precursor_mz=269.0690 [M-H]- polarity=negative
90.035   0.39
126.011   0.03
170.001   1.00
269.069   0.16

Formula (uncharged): C12H15ClN2O3. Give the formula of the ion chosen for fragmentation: C12H14ClN2O3-. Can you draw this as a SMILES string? CC(C)(C)NC(=O)Nc1cc(C(=O)O)ccc1Cl. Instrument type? Orbitrap ID-X. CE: NCE 15/20/60 merged.
